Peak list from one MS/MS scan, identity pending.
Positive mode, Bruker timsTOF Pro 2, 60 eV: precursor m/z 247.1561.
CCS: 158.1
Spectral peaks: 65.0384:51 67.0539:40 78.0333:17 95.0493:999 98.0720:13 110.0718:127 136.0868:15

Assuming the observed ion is [M+H]+, M is 247.1561 - 1.0073 = 246.1488 Da.
The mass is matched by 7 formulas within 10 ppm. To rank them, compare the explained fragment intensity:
C13H18N4O +3.1 ppm, 100%
C11H23N2O2P -3.6 ppm, 99%
C10H19FN4O2 -1.5 ppm, 98%
C12H23ClN2O -4.3 ppm, 15%
C12H22O5 +8.5 ppm, 14%
The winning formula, C13H18N4O, shows a +3.1 ppm deviation and RDBE 7.
Identify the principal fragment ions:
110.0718 C5H8N3+, loss of C8H11NO
95.0493 C6H7O+, loss of C7H12N4
67.0539 C5H7+, loss of C8H12N4O
65.0384 C5H5+, loss of C8H14N4O
Observed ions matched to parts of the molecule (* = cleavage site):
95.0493 *Cc1ccc(C)o1
Formula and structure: C13H18N4O; Cc1nc2n(n1)CC(NCc1ccc(C)o1)CC2
